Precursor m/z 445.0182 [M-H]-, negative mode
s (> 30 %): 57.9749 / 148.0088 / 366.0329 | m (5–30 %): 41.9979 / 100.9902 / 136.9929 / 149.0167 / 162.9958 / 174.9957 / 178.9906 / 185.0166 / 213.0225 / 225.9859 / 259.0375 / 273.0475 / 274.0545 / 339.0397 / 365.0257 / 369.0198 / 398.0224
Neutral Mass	446.0274
Formula	C19H15ClN4O3S2
Fragments	366.0329 C18H11ClN4OS-; 365.0257 C18H10ClN4OS-; 100.9902 C3H2ClN2-; 41.9979 CNO-
Smiles	CS(=O)(=O)c1ccc2nc(NC(=O)c3cccc(Cn4cc(Cl)cn4)c3)sc2c1
Instrument	Orbitrap ID-X
Collision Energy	60% (normalized)
